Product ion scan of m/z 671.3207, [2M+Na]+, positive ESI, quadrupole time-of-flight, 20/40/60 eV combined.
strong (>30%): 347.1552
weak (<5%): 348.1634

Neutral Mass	324.1649
Formula	C17H22F2N2O2
